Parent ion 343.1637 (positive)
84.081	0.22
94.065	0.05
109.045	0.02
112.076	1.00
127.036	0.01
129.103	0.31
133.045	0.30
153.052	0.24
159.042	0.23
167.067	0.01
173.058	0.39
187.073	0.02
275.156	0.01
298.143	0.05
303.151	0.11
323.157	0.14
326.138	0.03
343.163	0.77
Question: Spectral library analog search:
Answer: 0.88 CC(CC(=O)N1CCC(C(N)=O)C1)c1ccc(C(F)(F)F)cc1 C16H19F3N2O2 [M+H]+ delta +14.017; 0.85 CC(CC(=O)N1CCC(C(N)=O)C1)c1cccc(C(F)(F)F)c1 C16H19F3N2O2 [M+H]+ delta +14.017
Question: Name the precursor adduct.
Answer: [M+H]+
Question: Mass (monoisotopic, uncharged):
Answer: 342.1555
Question: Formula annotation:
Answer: C17H21F3N2O2
Question: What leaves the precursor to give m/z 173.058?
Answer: C8H14N2O2
Question: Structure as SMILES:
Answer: CC(CC(=O)N1CCC(C(N)=O)CC1)c1ccc(C(F)(F)F)cc1
Question: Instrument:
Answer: Bruker timsTOF Pro 2
Question: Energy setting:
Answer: 20/40/60 eV combined
Question: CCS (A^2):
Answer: 179.1
